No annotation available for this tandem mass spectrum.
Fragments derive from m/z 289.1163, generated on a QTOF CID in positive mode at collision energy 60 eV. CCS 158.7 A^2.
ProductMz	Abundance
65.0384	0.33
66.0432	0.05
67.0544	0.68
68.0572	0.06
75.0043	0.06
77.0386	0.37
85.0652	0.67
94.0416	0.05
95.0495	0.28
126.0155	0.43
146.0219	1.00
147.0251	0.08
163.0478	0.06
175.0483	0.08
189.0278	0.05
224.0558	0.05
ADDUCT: [M+H]+
NEUTRAL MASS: 288.1086
PRECURSOR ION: C13H16F3N2O2+
FRAGMENTS: 146.0219 C6H3F3N+; 126.0155 C6H2F2N+; 85.0652 C5H9O+; 77.0386 C6H5+; 67.0544 C5H7+
FORMULA: C13H15F3N2O2
RDBE: 6
GROUPS: amide, methoxy, pyridine, trifluoromethyl
SMILES: COCCC1(C(=O)Nc2cc(C(F)(F)F)ccn2)CC1
